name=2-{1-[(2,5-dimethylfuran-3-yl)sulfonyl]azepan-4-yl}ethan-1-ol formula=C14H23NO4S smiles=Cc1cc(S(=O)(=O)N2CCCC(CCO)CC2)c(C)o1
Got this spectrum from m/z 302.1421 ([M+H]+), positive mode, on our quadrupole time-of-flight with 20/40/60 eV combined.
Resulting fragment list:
above 30% of base peak: 302.1424 [C14H24NO4S+],284.1318 [C14H22NO3S+],159.0119 [C6H7O3S+],125.1207 [C8H15N+],111.0448 | 5-30%: 202.0540 [C8H12NO3S+],124.1130 [C8H14N+],112.1130 [C7H14N+]
Ion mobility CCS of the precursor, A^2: 165.2
